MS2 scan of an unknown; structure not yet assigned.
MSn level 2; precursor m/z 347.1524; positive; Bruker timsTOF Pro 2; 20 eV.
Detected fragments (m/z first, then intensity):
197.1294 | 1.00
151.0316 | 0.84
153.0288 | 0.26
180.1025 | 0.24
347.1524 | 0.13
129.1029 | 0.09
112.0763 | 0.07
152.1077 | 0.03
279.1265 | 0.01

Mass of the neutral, [M+H]+ basis: 347.1524 - 1.0073 = 346.1451 Da
10 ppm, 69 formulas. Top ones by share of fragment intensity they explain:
C19H23ClN2O2 +0.9 ppm, 90%
C18H23N2O3P +1.4 ppm, 90%
C15H24FN2O4P -1.9 ppm, 90%
C16H24ClFN2O3 -2.4 ppm, 89%
C17H19FN4O3 +2.9 ppm, 57%
The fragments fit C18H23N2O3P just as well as C19H23ClN2O2, but the true formula is C19H23ClN2O2 (+0.9 ppm, RDBE 9).
Which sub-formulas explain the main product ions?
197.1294 C10H17N2O2+, loss of C9H7Cl
180.1025 C10H14NO2+, loss of C9H10ClN
151.0316 C9H8Cl+, loss of C10H16N2O2
129.1029 C6H13N2O+, loss of C13H11ClO
112.0763 C6H10NO+, loss of C13H14ClNO
The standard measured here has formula C19H23ClN2O2 and structure O=C(NC1CCc2cc(Cl)ccc21)C1CCN(C(=O)C2CC2)CC1.
